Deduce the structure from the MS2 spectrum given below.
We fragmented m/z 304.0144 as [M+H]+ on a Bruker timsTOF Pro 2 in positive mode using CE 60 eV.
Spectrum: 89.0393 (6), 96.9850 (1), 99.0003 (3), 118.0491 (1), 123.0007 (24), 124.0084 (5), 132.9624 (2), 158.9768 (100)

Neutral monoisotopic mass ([M+H]+): 304.0144 - 1.0073 = 303.0071 Da
10 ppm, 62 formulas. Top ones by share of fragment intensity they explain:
C6H8F3N5O2S2 -0.1 ppm, 100%
C8H6FN5O5S -0.8 ppm, 100%
C12H11Cl2NO4 +2.0 ppm, 100%
C12H11Cl2NO4 and C6H8F3N5O2S2 explain the fragments about equally well. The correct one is C12H11Cl2NO4 (+2.0 ppm, RDBE 7).
Formulas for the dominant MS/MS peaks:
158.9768 C7H5Cl2+, loss of C5H7NO4
124.0084 C7H5Cl+, loss of C5H7ClNO4
123.0007 C7H4Cl+, loss of C5H8ClNO4
89.0393 C7H5+, loss of C5H7Cl2NO4
Cleaved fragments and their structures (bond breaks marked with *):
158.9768 *Cc1c(Cl)cccc1Cl
We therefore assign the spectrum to O=C(Cc1c(Cl)cccc1Cl)N1CC(O)(C(=O)O)C1, a compound of formula C12H11Cl2NO4.
Be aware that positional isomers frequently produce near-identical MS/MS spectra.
